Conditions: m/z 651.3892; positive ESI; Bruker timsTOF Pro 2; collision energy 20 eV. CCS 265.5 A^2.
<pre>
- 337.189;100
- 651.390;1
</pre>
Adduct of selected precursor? [2M+Na]+. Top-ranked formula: C19H26N2O2.
